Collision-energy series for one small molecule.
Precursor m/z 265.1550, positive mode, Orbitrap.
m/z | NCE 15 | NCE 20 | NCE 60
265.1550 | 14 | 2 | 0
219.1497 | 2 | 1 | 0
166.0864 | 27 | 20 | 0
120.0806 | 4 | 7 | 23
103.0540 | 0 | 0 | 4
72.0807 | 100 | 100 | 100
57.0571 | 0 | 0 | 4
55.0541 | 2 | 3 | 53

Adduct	[M+H]+
Fragments	166.0864 C9H12NO2+, 120.0806 C8H10N+, 72.0807 C4H10N+, 55.0541 C4H7+
Formula	C14H20N2O3
Class	Amino acids, peptides, and analogues
Smiles	CC(C)C(N)C(=O)NC(Cc1ccccc1)C(=O)O
Name	H-val-phe-oh
